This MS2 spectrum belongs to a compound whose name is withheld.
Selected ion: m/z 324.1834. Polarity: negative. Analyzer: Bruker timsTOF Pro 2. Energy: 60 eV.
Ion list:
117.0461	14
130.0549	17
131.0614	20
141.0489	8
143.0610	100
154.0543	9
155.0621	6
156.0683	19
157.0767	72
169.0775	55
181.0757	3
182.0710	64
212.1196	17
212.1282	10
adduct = [M-H]-
formula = C18H23N5O
groups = tertiary amine; benzene ring; piperidine; imidazole
smiles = CCCc1noc(CN2CCC(c3nc4ccccc4[nH]3)CC2)n1
name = 2-{1-[(3-propyl-1,2,4-oxadiazol-5-yl)methyl]piperidin-4-yl}-1H-1,3-benzodiazole
